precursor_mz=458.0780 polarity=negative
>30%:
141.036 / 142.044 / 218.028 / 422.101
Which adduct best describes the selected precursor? [M+Cl]-. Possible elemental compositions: C19H22FN3O3S2 (-0.1 ppm), C15H19F2N3O9 (-0.8 ppm), C11H24ClF2N7O2S2 (-0.8 ppm); 105 CHNOPSFCl formulas within 5 ppm. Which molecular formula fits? C19H22FN3O3S2. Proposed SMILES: c1cscc1C(CNS(=O)(=O)c1ccc(OCC)c(F)c1)n1nc(C)cc1C. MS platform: Orbitrap ID-X. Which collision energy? 30% (normalized).
